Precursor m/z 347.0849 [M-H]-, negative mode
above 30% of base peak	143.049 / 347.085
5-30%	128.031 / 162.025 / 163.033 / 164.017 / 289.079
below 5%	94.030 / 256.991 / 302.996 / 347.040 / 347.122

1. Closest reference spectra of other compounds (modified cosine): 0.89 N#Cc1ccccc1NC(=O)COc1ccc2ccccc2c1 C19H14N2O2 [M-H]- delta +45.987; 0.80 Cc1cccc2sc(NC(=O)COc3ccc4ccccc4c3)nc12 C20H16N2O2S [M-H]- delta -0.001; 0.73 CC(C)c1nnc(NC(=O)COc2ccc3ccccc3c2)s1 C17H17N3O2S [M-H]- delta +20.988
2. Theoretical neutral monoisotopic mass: 348.0932
3. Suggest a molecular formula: C20H16N2O2S
4. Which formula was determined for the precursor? C20H15N2O2S-
5. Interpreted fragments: 289.079 C18H13N2S-, 163.033 C8H7N2S-, 143.049 C10H7O-
6. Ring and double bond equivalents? 14
7. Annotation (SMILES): Cc1ccc2nc(NC(=O)COc3cccc4ccccc34)sc2c1
8. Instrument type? Orbitrap ID-X
9. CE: merged NCE 20/30/60
